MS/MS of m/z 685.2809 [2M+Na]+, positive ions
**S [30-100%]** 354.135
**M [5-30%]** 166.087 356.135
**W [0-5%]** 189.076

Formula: C15H25NO5S. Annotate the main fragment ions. 354.135 C15H25NNaO5S+, 166.087 C9H12NO2+. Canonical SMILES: COc1cc(C)c(NS(=O)(=O)CC(OC)C(C)C)cc1OC. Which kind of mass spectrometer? Bruker timsTOF Pro 2. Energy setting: stepped 20/40/60 eV. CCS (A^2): 253.0.
